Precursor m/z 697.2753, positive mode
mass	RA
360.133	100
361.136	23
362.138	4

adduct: [2M+Na]+
formula: C19H19N3O3
instrument: Bruker timsTOF Pro 2
collision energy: 20 eV
ccs: 243.6
